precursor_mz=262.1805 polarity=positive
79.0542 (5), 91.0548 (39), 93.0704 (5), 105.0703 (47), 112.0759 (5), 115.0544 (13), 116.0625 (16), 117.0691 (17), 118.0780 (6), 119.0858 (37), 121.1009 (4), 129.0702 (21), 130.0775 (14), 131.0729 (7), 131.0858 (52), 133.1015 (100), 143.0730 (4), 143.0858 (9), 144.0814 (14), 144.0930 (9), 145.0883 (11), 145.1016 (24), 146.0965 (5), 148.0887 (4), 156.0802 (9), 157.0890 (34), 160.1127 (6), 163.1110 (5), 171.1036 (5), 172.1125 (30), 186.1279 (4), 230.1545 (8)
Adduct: [M+H-CH3OH]+
Formula: C17H27NO3
Diagnostic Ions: 91.0548 = benzyl/tropylium
Smiles: COC(CN1CC(c2cc(C)ccc2C)OCC1C)OC
Instrument: Bruker timsTOF Pro 2
Collision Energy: 40 eV
Ccs: 162.1
